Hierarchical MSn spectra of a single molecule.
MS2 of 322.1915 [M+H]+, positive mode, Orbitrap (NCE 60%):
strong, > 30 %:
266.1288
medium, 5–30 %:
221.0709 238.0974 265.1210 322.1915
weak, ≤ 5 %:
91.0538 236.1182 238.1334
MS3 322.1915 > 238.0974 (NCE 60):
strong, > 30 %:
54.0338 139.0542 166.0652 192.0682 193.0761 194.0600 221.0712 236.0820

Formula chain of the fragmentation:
C20H24N3O+ -(C6H12)-> C14H12N3O+
- Formula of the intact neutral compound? C20H23N3O
- Give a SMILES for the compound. CCCCOc1ccc(-c2c(C#N)c(N)nc3c2CCCC3)cc1
